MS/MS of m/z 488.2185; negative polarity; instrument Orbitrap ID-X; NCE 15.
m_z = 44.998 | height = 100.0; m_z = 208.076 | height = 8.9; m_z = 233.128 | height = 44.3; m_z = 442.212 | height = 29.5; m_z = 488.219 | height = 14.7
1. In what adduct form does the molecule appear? [M+HCOO]-
2. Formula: C27H29N3O3
3. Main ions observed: 442.212 C27H28N3O3-
4. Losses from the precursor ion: CH2O2 (formic acid from the adduct) to 442.212
5. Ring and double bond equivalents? 15
6. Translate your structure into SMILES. CCOc1ccc(N2CC(CNC(=O)NC(c3ccccc3)c3ccccc3)CC2=O)cc1
